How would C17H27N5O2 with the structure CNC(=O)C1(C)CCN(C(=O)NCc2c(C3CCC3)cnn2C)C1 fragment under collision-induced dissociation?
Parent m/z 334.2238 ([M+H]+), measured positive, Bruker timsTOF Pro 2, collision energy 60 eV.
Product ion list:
above 30% of base peak: m/z 121.077
5-30%: m/z 94.066	109.077	105.046	164.083	84.081	80.050	93.058	106.052	95.061	93.045	137.108
below 5%: m/z 133.077	92.050	77.039	119.061	82.066	108.068	149.108	192.115
